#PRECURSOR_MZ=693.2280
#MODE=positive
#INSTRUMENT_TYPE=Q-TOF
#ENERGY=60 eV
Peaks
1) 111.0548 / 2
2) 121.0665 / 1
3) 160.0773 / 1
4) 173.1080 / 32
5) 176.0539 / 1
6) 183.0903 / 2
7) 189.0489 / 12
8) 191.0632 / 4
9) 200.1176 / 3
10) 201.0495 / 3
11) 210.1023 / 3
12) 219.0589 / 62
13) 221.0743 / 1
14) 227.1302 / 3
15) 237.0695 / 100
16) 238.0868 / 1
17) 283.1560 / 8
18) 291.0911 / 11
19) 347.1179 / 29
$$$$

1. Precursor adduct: [2M+H]+
2. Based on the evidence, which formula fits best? C16H18N4O3S
3. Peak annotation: 291.0911 C13H15N4O2S+, 237.0695 C11H13N2O2S+, 219.0589 C11H11N2OS+, 189.0489 C10H9N2S+, 173.1080 C11H13N2+
4. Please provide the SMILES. CCc1nc(CS(=O)(=O)c2nccn2-c2cccc(C)c2C)no1
